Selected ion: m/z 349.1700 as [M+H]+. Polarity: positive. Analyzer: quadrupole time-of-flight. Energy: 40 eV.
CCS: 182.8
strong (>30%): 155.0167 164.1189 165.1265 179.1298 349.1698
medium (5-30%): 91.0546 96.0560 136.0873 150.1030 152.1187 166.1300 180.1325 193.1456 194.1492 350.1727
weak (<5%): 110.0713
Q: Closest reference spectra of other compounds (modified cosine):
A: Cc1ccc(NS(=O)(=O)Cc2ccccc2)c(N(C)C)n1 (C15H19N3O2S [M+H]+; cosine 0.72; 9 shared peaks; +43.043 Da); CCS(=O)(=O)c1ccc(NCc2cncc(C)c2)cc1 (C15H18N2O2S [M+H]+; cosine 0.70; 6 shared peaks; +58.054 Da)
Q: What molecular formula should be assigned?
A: C17H24N4O2S
Q: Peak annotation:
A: 193.1456 C10H17N4+, 179.1298 C9H15N4+, 164.1189 C9H14N3+, 155.0167 C7H7O2S+, 152.1187 C8H14N3+, 150.1030 C8H12N3+, 136.0873 C7H10N3+, 91.0546 C7H7+
Q: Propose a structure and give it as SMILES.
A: Cc1ccc(S(=O)(=O)N(C)Cc2nnc3n2CC(C)(C)CC3)cc1
